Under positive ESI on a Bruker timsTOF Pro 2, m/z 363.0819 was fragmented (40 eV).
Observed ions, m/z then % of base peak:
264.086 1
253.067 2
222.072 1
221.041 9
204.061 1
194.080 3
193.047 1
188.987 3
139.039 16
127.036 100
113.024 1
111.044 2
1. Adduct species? [M+NH4]+
2. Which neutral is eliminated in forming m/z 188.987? C8H12F2N2
3. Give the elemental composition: C14H13F2NO5S
4. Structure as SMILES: COC(=O)c1ccc(S(=O)(=O)N(C)Cc2ccc(F)c(F)c2)o1
